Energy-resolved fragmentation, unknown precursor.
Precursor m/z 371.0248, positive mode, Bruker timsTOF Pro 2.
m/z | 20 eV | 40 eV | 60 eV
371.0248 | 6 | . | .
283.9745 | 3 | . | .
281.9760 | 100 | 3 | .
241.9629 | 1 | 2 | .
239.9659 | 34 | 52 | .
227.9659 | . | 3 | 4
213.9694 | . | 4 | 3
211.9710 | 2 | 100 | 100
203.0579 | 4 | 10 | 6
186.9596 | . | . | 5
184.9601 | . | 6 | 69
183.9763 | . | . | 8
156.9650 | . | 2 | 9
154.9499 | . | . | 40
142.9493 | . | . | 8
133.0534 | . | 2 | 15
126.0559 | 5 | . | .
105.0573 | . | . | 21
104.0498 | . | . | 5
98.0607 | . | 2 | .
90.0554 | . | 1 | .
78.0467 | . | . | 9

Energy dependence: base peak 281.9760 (C11H9BrNO3+) at low CE -> 211.9710 (C8H7BrNO+) at high CE.
- Fragmented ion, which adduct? [M+H]+
- State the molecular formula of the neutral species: C14H15BrN2O5
- SMILES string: CN(CC(=O)O)C(=O)CCN1C(=O)COc2cc(Br)ccc21
- Identify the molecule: 2-[3-(7-bromo-3-oxo-3,4-dihydro-2H-1,4-benzoxazin-4-yl)-N-methylpropanamido]acetic acid
